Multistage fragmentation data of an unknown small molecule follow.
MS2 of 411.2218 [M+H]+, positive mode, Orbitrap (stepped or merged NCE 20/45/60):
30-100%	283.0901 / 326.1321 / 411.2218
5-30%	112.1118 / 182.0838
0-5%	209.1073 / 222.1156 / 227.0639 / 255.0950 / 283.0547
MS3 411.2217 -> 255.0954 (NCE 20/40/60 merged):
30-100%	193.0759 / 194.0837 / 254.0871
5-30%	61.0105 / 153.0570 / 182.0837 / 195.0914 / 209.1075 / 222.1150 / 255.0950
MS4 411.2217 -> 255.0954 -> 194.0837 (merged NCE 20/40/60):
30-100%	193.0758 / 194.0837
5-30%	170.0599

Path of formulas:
C23H31N4OS+ -(C8H16N2O)-> C15H15N2S+ -(C2H5S)-> C13H10N2+
Q: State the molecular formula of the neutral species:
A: C23H30N4OS
Q: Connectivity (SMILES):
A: c1(-c2ccc(N3CCSCC3)nc2)ccc(C(=O)NCCN2CCCCC2)cc1
Q: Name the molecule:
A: N-[2-(PIPERIDIN-1-YL)ETHYL]-4-[6-(THIOMORPHOLIN-4-YL)PYRIDIN-3-YL]BENZAMIDE
